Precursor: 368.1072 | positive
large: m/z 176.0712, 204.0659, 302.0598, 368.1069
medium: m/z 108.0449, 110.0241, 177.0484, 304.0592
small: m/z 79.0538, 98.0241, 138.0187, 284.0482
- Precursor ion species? [M+H]+
- Candidate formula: C19H17N3O3S
- Key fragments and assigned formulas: 302.0598 C14H12N3O3S+, 204.0659 C11H10NO3+, 176.0712 C10H10NO2+
- Compute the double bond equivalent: 13
- Translate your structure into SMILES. N#Cc1c(NC(=O)CN2C(=O)C3C4C=CC(C4)C3C2=O)sc2c1CCC2
- Any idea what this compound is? N-{3-cyano-4H,5H,6H-cyclopenta[b]thiophen-2-yl}-2-{3,5-dioxo-4-azatricyclo[5.2.1.0,2,6]dec-8-en-4-yl}acetamide
- MS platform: Bruker timsTOF Pro 2
- CE: 20 eV
- CCS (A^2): 183.3
